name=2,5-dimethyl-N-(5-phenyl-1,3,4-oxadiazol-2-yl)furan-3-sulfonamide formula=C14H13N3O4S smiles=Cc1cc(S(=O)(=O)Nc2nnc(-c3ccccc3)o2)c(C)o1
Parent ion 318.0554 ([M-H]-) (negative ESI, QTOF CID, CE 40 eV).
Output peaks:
199.0187	999
95.0505	357	C6H7O-
159.0128	129	C6H7O3S-
93.0349	92	C6H5O-
156.9966	70	C6H5O3S-
159.0441	66
135.0565	23
120.0336	22
